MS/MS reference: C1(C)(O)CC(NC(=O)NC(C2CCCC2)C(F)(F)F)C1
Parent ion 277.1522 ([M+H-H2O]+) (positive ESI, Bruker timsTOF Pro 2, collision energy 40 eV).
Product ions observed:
65.039 / 4 (C5H5+), 67.055 / 5 (C5H7+), 84.081 / 100 (C5H10N+), 91.054 / 3, 109.045 / 10 (C7H6F+), 111.061 / 12 (C7H8F+), 131.066 / 13 (C7H9F2+)
